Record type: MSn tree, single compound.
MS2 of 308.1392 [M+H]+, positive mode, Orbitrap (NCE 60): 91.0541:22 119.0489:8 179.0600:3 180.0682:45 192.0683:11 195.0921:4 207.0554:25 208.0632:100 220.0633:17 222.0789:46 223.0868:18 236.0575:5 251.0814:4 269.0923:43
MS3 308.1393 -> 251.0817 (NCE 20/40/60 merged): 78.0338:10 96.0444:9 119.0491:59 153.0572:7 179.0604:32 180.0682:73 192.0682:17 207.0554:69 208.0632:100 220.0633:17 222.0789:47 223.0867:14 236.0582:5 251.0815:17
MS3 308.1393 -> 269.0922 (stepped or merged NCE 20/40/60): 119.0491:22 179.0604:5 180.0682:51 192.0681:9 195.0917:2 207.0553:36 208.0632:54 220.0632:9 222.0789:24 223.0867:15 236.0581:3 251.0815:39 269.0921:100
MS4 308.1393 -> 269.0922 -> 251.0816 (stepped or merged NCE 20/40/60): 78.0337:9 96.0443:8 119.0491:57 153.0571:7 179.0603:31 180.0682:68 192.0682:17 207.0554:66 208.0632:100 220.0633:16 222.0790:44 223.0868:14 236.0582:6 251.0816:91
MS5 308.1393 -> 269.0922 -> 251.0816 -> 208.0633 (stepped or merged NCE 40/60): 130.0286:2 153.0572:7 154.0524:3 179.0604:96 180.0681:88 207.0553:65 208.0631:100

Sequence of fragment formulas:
C18H18N3O2+ -(C3H7N)-> C15H11N2O2+
Question: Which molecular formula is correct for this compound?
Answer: C18H17N3O2
Question: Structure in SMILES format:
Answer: COc1ccc(-c2c(C(=O)NC3CC3)nc3ccccn23)cc1
